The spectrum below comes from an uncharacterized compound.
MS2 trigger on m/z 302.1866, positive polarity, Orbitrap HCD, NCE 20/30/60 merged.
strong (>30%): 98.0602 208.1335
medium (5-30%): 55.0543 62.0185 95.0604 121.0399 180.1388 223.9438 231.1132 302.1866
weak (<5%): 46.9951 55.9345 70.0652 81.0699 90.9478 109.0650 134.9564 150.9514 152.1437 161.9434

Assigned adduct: [M+H]+. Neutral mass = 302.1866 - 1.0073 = 301.1793 Da.
Formula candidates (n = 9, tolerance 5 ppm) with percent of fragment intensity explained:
C8H25FN7O2P +0.6 ppm, 56%
C17H23N3O2 +1.0 ppm, 90%
C14H24FN3O3 -2.8 ppm, 84%
C15H28NO3P -4.5 ppm, 80%
Top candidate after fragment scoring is C17H23N3O2 at +1.0 ppm with RDBE 8.
Fragment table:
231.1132 C13H15N2O2+, loss of pyrrolidine (C4H9N)
208.1335 C12H18NO2+, loss of C5H6N2
180.1388 C11H18NO+, loss of C6H6N2O
121.0399 C6H5N2O+, loss of C11H19NO
98.0602 C5H8NO+, loss of C12H16N2O
95.0604 C5H7N2+, loss of C12H17NO2
55.0543 C4H7+, loss of C13H17N3O2
Candidate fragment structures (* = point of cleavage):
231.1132 *C(=O)C1CCCCC1C(=O)Nc1ccncc1
208.1335 *C(=O)C1CCCCC1C(=O)N1CCCC1
180.1388 *C1CCCCC1C(=O)N1CCCC1
121.0399 *C(=O)Nc1ccncc1
Final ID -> C(=O)(C1CCCCC1C(=O)Nc1ccncc1)N1CCCC1 | C17H23N3O2
